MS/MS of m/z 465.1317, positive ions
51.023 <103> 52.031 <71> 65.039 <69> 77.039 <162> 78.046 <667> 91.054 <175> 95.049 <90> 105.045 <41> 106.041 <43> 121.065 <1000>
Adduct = [M+H]+
Candidate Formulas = C24H21ClN4O4 (-1.5 ppm), C11H26Cl2F4N8OS (-4.1 ppm), C22H25F5OS2 (-4.9 ppm); 177 CHNOPSFCl formulas within 5 ppm
Formula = C24H21ClN4O4
Diagnostic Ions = 121.065 = methoxybenzyl, 91.054 = benzyl/tropylium, 77.039 = phenyl
Smiles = COc1ccc(Cn2c(=O)c3ncccc3n(CC(=O)NCc3ccccc3Cl)c2=O)cc1
Instrument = Orbitrap ID-X, MSn scans merged into one pseudo-MS2
Collision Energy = stepped or merged NCE 20/30/40/60
